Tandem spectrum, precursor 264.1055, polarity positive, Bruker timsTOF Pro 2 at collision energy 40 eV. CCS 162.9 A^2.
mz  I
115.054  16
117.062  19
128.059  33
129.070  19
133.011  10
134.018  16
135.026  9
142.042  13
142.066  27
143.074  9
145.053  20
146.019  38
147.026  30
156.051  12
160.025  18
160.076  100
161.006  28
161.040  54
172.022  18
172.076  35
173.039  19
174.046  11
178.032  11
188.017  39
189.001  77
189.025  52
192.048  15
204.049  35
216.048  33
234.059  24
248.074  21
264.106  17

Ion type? [M+H]+. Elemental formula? C14H17NO2S. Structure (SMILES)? c1(-c2c(OC)nsc2CO)cccc(C(C)C)c1. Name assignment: {3-methoxy-4-[3-(propan-2-yl)phenyl]-1,2-thiazol-5-yl}methanol.
